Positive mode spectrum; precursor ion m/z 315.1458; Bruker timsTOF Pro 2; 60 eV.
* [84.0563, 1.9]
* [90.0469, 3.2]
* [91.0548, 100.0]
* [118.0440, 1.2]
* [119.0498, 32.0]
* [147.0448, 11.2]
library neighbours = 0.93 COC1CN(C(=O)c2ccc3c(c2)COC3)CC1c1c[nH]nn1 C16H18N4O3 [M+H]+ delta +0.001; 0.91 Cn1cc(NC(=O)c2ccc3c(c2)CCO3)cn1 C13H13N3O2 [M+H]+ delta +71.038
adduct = [M+H]+
formula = C16H18N4O3
fragments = 147.0448 C9H7O2+, 119.0498 C8H7O+, 91.0548 C7H7+, 90.0469 C7H6+
groups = amide; benzene ring; morpholine
smiles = Cn1ncnc1C1COCCN1C(=O)c1ccc2c(c1)COC2
